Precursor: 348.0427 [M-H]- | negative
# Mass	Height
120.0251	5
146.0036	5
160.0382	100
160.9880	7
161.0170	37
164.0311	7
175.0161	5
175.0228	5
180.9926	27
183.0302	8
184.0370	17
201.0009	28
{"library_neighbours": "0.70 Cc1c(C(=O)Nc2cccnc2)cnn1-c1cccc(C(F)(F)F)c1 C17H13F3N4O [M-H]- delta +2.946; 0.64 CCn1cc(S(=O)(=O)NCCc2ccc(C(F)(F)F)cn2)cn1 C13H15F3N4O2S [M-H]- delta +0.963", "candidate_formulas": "C16H10F3N3OS (+0.9 ppm), C12H13ClFN3O6 (+6.5 ppm), C10H13ClFN7O2S (-6.9 ppm), C11H11N9OS2 (-8.1 ppm), C11H17ClN5O2PS (-8.4 ppm); 111 CHNOPSFCl formulas within 10 ppm", "formula": "C16H10F3N3OS", "precursor_ion": "C16H9F3N3OS-", "fragments": "161.0170 C8H5N2S-; 160.0382 C7H5F3N-; 146.0036 C8HFNO-; 120.0251 C7H3FN-", "smiles": "O=C(Nc1ccc(C(F)(F)F)cc1)c1csc(-c2ccncc2)n1", "instrument": "Bruker timsTOF Pro 2", "collision_energy": "60 eV", "ccs": "179.8"}
